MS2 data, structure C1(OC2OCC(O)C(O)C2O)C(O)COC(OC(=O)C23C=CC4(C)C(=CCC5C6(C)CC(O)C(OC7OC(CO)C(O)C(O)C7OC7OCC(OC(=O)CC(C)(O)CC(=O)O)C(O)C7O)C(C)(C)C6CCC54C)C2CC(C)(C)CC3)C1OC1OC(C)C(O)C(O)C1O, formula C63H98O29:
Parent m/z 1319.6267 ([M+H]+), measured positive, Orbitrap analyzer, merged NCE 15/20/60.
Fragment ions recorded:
30-100%: [111.0438	405.1398	277.0923	175.0600	69.0331	387.1292	259.0814	97.0281	83.0488	225.0761	241.0708	369.1195]
